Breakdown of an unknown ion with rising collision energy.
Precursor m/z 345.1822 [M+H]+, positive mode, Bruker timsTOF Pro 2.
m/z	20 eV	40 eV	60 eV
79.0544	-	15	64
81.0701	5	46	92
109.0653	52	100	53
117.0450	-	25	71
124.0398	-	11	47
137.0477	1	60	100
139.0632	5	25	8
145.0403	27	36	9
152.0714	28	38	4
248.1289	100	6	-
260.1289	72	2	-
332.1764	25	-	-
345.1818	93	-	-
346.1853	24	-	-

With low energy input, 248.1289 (C14H18NO3+) is the prominent product ion; with high energy input, 137.0477 (C7H7NO2+) is.
fragments	332.1764 C18H24N2O4+, 260.1289 C15H18NO3+, 248.1289 C14H18NO3+, 152.0714 C8H10NO2+, 145.0403 C8H5N2O+, 139.0632 C7H9NO2+, 137.0477 C7H7NO2+, 109.0653 C7H9O+
formula	C19H24N2O4
smiles	COc1ccc(NC(=O)C2C3CCCC32)cc1OCC(=O)NC1CC1
